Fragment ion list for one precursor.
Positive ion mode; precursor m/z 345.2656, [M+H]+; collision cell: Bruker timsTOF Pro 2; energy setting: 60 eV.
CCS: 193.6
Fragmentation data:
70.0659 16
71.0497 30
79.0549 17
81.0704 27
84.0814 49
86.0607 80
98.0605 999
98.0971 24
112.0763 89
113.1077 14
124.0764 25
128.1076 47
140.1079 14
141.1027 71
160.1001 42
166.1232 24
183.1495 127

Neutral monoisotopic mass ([M+H]+): 345.2656 - 1.0073 = 344.2583 Da
Accurate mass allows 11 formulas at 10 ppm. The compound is C20H32N4O (+2.1 ppm, 7 rings plus double bonds).
Taking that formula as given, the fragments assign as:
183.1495 C10H19N2O+, loss of C10H14N2
160.1001 C10H12N2+, loss of C10H21N2O
141.1027 C7H13N2O+, loss of C13H20N2
128.1076 C7H14NO+, loss of C13H19N3
112.0763 C6H10NO+, loss of C14H23N3
98.0605 C5H8NO+, loss of C15H25N3
86.0607 C4H8NO+, loss of C16H25N3
84.0814 C5H10N+, loss of C15H23N3O; tetrahydropyridinium (piperidine type)
71.0497 C4H7O+, loss of C16H26N4
Structural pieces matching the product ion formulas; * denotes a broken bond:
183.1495 *CCCC(=O)N1CCC(N)CC1C
160.1001 *N1CCN(c2ccccc2)CC1
141.1027 *C(=O)N1CCC(N)CC1C
128.1076 *C(=O)N1CCC(*)CC1C
We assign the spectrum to 1-(4-amino-2-methylpiperidin-1-yl)-4-(4-phenylpiperazin-1-yl)butan-1-one, formula C20H32N4O, SMILES CC1CC(N)CCN1C(=O)CCCN1CCN(c2ccccc2)CC1.
